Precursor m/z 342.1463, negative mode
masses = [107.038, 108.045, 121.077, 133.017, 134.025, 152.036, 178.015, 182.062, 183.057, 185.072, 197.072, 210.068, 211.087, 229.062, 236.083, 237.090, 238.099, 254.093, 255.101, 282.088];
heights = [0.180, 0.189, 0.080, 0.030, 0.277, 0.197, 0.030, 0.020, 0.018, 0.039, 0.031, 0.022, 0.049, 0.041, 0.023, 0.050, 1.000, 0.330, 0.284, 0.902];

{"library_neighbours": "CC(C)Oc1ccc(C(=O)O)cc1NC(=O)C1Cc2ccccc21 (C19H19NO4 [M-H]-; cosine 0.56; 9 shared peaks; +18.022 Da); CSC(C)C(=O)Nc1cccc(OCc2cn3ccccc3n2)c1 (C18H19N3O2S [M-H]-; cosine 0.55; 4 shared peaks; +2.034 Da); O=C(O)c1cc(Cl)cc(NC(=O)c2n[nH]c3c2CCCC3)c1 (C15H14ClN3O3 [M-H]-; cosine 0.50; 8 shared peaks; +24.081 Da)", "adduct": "[M-H]-", "candidate_formulas": "C18H21N3O4 (+1.1 ppm), C13H24F3N3O2S (-1.6 ppm), C16H26FN3S2 (-4.8 ppm), C9H20F3N9S (+6.2 ppm); 51 CHNOPSFCl formulas within 10 ppm", "formula": "C18H21N3O4", "groups": "carboxylic acid; amide; benzene ring; pyrazole", "smiles": "C1CCCc2c(C(=O)Nc3cc(C(=O)O)ccc3OC(C)C)n[nH]c21", "instrument": "Bruker timsTOF Pro 2", "collision_energy": "40 eV", "ccs": "186.5"}
